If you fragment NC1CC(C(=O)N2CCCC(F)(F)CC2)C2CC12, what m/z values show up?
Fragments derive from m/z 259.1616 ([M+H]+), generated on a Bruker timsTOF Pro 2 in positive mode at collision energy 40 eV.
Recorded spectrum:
| m/z | rel. int. | ion |
|---|---|---|
| 73.045 | 25 | C4H6F+ |
| 76.019 | 31 |  |
| 77.039 | 188 | C6H5+ |
| 79.054 | 625 | C6H7+ |
| 81.070 | 83 | C6H9+ |
| 85.045 | 25 | C5H6F+ |
| 87.060 | 33 | C5H8F+ |
| 94.066 | 47 |  |
| 99.061 | 999 | C6H8F+ |
| 100.020 | 36 | C4H3FNO+ |
| 100.056 | 176 | C5H7FN+ |
| 107.049 | 66 | C7H7O+ |
| 113.040 | 98 |  |
| 114.072 | 80 | C6H9FN+ |
| 122.060 | 40 | C7H8NO+ |
| 134.078 | 28 | C6H10F2N+ |
| 136.094 | 22 | C6H12F2N+ |
| 142.067 | 826 | C7H9FNO+ |
| 162.073 | 758 | C7H10F2NO+ |
| 242.136 | 53 | C13H18F2NO+ |
Ion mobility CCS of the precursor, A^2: 157.4
